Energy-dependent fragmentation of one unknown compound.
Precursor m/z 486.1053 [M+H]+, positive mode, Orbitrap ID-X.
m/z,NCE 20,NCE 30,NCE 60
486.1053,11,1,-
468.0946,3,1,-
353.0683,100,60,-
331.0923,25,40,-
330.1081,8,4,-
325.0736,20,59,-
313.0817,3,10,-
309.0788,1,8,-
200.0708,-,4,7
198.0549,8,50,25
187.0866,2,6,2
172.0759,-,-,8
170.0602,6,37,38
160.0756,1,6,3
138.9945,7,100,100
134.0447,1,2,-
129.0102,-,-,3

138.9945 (C7H4ClO+) becomes the base peak at high energy, while 353.0683 (C19H14ClN2O3+) holds that role at low energy.
Molecular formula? C23H20ClN3O7
Which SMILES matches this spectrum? O=C(O)CC(NC(=O)C(Cc1cc(=O)[nH]c2ccccc12)NC(=O)c1ccc(Cl)cc1)C(=O)O
